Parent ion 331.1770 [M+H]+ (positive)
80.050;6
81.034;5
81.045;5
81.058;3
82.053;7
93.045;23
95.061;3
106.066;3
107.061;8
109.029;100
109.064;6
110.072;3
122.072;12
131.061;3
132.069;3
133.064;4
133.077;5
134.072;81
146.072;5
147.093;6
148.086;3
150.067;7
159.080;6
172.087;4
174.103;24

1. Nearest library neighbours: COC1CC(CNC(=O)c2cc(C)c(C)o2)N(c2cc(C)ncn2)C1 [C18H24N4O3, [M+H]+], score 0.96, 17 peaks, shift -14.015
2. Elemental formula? C17H22N4O3
3. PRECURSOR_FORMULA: C17H23N4O3+
4. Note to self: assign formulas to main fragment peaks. 174.103 C10H12N3+, 150.067 C7H8N3O+, 147.093 C9H11N2+, 134.072 C7H8N3+, 122.072 C6H8N3+, 109.029 C6H5O2+, 107.061 C6H7N2+, 93.045 C5H5N2+
5. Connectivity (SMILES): COC1CC(CNC(=O)c2occc2C)N(c2cc(C)ncn2)C1
6. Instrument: Bruker timsTOF Pro 2
7. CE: 60 eV
8. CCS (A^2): 177.2
